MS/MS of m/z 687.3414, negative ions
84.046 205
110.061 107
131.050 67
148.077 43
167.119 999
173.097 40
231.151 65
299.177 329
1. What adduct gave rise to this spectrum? [2M-H]-
2. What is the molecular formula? C19H24N2O4
3. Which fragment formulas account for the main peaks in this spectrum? 299.177 C18H23N2O2-, 167.119 C9H15N2O-, 131.050 C9H7O-, 110.061 C6H8NO-, 84.046 C4H6NO-
4. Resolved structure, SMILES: O=C(CCc1ccccc1)N1CCCN(C(=O)C2(C(=O)O)CC2)CC1
5. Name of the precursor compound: 1-[4-(3-phenylpropanoyl)-1,4-diazepane-1-carbonyl]cyclopropane-1-carboxylic acid
6. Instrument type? Bruker timsTOF Pro 2
7. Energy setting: 60 eV
8. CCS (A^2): 259.3
